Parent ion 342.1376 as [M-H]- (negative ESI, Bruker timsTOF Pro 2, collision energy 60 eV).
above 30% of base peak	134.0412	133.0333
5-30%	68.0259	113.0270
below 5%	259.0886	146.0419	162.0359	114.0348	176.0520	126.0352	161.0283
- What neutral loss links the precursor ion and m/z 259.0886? C3H5N3
- Neutral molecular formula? C17H18FN5O2
- Predicted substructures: amide; alcohol; benzene ring; indole; piperidine; aryl fluoride
- Suggested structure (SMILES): O=C(c1cc2cc(F)ccc2[nH]1)N1CCCC(O)(Cn2ccnn2)C1
- Name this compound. 1-(5-fluoro-1H-indole-2-carbonyl)-3-[(1H-1,2,3-triazol-1-yl)methyl]piperidin-3-ol
